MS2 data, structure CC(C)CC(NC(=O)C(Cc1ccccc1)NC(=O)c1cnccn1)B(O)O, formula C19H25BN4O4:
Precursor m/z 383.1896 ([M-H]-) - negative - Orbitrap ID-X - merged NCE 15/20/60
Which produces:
# dominant (> 30 %)
365.178 [C19H22BN4O3-]
# intermediate (5–30 %)
42.999 [BO2-] / 116.050 [C8H6N-] / 167.099 [C7H12BN2O2-] / 322.123 / 383.188 [C19H24BN4O4-]
# minor (≤ 5 %)
41.998 [CNO-] / 257.146 [C14H18BN2O2-]
